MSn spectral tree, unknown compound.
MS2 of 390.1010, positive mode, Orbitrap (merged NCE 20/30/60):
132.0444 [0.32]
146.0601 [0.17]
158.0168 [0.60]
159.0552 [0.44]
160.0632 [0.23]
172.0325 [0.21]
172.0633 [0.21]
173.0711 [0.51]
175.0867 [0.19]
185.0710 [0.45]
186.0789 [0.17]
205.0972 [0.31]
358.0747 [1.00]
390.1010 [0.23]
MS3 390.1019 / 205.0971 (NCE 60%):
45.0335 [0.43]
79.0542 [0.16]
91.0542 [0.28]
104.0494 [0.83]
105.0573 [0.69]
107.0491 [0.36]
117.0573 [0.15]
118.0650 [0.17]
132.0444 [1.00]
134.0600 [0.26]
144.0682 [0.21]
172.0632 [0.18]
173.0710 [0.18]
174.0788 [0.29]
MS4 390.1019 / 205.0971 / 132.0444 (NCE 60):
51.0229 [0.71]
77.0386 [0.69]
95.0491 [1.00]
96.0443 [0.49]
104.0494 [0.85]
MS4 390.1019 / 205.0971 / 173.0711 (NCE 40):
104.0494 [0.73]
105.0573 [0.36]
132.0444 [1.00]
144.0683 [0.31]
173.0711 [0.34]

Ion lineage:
C19H18ClFN3O3+, minus C8H5ClFNO gives C11H13N2O2+, minus C3H7NO gives C8H6NO+
C19H18ClFN3O3+, minus C8H5ClFNO gives C11H13N2O2+, minus CH4O gives C10H9N2O+
- Which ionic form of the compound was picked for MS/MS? [M+H]+
- Neutral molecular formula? C19H17ClFN3O3
- Identify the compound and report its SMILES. COCc1nc2cc(NC3CCN(c4ccc(F)c(Cl)c4)C3=O)ccc2o1
